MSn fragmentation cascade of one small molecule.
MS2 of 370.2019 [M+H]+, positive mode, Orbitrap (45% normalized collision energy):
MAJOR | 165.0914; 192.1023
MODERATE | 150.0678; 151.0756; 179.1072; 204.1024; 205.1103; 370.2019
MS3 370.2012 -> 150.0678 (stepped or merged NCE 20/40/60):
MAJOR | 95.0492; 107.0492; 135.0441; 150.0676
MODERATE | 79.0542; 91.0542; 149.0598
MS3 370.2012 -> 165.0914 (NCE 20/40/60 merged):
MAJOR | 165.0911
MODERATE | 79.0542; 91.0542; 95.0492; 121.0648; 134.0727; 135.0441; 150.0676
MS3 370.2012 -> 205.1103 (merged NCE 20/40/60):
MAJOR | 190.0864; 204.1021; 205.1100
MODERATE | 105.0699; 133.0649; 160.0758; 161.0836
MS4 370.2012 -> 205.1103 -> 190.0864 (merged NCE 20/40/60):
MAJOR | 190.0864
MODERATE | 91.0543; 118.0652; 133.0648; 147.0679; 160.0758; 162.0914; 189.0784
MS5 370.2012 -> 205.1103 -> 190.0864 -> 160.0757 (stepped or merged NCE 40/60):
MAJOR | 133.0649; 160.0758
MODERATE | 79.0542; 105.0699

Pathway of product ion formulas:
C22H28NO4+ -(C13H18NO2)-> C9H10O2+
C22H28NO4+ -(C12H15NO2)-> C10H13O2+
C22H28NO4+ -(C10H13O2)-> C12H15NO2+ -(CH3)-> C11H12NO2+ -(CH2O)-> C10H10NO+
Identify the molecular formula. C22H27NO4. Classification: Alkaloids and derivatives / Protoberberine alkaloids and derivatives. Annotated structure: COc1cc2c(cc1OC)C1C(C)c3ccc(OC)c(OC)c3CN1CC2. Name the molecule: Corydaline. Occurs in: Corydalis yanhusuo, Corydalis cava, Corydalis turtschaninovii, Corydalis solida, among others.
